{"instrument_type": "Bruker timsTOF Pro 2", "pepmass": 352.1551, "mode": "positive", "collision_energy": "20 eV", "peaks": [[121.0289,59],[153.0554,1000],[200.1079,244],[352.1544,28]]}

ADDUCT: [M+H]+
FORMULA: C21H21NO4
SMILES: COC(=O)c1cc(CN(C)C(=O)Cc2ccc3ccccc3c2)oc1C
